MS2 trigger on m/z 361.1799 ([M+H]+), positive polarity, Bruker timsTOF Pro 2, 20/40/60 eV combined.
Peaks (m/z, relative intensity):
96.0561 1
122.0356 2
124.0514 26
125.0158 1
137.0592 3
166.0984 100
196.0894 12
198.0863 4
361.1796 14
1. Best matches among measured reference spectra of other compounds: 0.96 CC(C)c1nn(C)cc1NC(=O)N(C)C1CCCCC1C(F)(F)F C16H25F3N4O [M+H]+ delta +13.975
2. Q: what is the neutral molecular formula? C19H25ClN4O
3. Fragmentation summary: 196.0894 C11H15ClN+; 124.0514 C5H6N3O+
4. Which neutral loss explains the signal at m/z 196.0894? C8H11N3O
5. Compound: 4-(4-chlorophenyl)-N-(1-methyl-3-propyl-1H-pyrazol-5-yl)piperidine-1-carboxamide
6. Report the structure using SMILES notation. CCCc1cc(NC(=O)N2CCC(c3ccc(Cl)cc3)CC2)n(C)n1
